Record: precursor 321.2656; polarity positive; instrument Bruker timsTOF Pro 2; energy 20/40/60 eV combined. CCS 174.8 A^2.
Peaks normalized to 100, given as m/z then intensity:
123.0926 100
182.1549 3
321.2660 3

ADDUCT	[M+H]+
FORMULA	C18H32N4O
PRECURSOR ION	C18H33N4O+
SMILES	Cc1nn(C)c(C)c1CNCC1(N2CCCCC2)CCOCC1
